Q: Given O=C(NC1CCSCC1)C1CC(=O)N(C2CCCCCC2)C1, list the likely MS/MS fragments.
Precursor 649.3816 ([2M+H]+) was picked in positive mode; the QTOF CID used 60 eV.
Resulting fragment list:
84.044:3 97.102:3 100.037:2 101.042:11 118.068:2 126.128:18 129.066:18 200.074:9 229.101:100 231.095:2
Collision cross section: 267.6
